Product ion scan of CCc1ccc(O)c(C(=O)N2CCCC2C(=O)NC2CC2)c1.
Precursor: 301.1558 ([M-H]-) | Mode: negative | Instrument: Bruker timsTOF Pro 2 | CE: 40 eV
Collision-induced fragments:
peakList <- data.frame(productMz = c(106.043, 114.056, 121.066, 125.071, 149.061, 151.089, 153.104, 172.076, 198.091, 204.104, 218.120),
  int = c(0.03, 1.00, 0.16, 0.04, 0.07, 0.03, 0.42, 0.04, 0.02, 0.17, 0.11),
  ion = c("C7H6O-", NA, "C8H9O-", "C6H9N2O-", "C9H9O2-", "C8H11N2O-", "C8H13N2O-", "C11H10NO-", NA, "C12H14NO2-", "C13H16NO2-"))
